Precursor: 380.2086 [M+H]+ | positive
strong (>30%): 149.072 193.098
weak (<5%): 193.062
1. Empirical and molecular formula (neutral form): C21H25N5O2
2. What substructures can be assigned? amide, nitrile, pyridine, piperidine, pyrazole
3. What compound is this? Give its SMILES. CC1Cc2c(C(=O)N3CCC(c4ccc(C#N)cn4)CC3)nn(C)c2C(C)O1
4. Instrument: Bruker timsTOF Pro 2
5. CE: 40 eV
6. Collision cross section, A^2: 199.9
